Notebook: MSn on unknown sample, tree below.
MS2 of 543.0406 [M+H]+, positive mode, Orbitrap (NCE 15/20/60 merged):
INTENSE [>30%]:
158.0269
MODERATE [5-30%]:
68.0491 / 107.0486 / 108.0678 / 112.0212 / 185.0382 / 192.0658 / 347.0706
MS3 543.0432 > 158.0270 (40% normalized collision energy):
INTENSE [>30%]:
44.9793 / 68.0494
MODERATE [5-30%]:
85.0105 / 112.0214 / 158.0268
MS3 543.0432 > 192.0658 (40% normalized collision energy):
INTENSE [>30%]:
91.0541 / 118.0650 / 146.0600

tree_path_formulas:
C18H19N6O8S3+ -(C12H11N5O6S2)-> C6H8NO2S+
C18H19N6O8S3+ -(C8H9N5O5S3)-> C10H10NO3+
- Candidate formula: C18H18N6O8S3
- Enter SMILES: O=C(O)C1=C(CSc2nnnn2CS(=O)(=O)O)CSC2C(NC(=O)C(O)c3ccccc3)C(=O)N12
- Compound: Cefonicid
